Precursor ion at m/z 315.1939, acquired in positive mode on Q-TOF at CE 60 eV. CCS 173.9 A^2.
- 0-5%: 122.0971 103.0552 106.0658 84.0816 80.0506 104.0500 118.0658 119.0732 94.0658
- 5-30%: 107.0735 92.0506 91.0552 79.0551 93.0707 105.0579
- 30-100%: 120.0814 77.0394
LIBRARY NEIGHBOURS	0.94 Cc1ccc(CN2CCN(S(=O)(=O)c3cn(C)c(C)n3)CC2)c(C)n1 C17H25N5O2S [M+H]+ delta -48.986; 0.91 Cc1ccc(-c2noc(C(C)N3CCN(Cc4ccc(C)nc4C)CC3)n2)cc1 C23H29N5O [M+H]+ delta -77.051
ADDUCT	[M+H]+
FORMULA	C16H22N6O
SMILES	O=C(N)c1ncn(C2CCCN(Cc3ccc(C)nc3C)C2)n1
